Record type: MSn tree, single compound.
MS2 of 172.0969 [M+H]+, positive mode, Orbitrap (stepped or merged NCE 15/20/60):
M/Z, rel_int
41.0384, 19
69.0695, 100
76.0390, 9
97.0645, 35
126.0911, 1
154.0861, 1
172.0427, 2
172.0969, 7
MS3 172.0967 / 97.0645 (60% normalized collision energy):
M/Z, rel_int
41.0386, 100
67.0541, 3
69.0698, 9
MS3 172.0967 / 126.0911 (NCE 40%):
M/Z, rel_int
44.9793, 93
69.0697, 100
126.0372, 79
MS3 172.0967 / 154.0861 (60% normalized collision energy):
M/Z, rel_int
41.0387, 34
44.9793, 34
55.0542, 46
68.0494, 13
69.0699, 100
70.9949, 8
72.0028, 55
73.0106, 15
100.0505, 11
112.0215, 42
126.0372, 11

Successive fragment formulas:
C8H14NO3+, minus C2H5NO2 gives C6H9O+
C8H14NO3+, minus CH2O2 gives C7H12NO+
C8H14NO3+, minus H2O gives C8H12NO2+
FORMULA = C8H13NO3
SMILES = O=C(O)CNC(=O)C1CCCC1
